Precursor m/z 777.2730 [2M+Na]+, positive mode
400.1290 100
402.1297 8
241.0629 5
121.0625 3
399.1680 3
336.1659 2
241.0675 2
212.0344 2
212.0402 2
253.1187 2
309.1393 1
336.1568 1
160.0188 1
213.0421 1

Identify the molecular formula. C18H23N3O4S
Best-matching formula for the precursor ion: C36H46N6NaO8S2+
Substructures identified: amide, sulfone, urea, benzene ring
Suggested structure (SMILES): CNC(=O)C1CCS(=O)(=O)C12CN(C(=O)NC1Cc3ccccc3C1)C2
MS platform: Bruker timsTOF Pro 2
Energy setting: 60 eV
Collision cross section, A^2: 269.4
